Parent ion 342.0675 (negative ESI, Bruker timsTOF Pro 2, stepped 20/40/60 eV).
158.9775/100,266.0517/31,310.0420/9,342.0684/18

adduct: [M-H]-
neutral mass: 343.0742
formula: C16H19Cl2NO3
precursor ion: C16H18Cl2NO3-
name: methyl 1-[2-(3,4-dichlorophenyl)acetamido]cyclohexane-1-carboxylate
smiles: COC(=O)C1(NC(=O)Cc2ccc(Cl)c(Cl)c2)CCCCC1
